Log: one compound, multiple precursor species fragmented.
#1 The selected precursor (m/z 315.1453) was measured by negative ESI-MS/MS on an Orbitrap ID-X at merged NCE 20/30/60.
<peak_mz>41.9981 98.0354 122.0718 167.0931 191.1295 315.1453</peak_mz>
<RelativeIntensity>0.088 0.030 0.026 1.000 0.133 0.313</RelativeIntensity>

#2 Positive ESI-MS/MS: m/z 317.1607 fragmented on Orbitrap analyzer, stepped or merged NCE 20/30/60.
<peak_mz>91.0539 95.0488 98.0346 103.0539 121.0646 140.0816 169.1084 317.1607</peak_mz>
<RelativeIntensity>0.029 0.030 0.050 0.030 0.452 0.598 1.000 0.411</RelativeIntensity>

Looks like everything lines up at 316.1526 from 315.1453 as [M-H]-; 316.1534 from 317.1607 as [M+H]+ neutral.
Formula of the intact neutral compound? C16H20N4O3
MS2 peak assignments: from the [M-H]- precursor, 167.0931 C7H11N4O-; 41.9981 CNO-
Best-matching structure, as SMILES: Cc1ccc(CC(=O)N2CCCC(c3n[nH]c(=O)[nH]3)C2)cc1O
